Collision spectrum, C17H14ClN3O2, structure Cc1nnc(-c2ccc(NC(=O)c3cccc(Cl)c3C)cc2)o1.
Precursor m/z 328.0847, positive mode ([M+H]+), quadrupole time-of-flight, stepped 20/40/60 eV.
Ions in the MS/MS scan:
S (> 30 %):
125.0157 [C7H6Cl+] / 153.0107 [C8H6ClO+] / 328.0855 [C17H15ClN3O2+]
M (5–30 %):
89.0388 [C7H5+] / 121.0290 / 134.0603 [C8H8NO+] / 177.0666 / 272.0476
W (≤ 5 %):
98.9999 / 285.0790
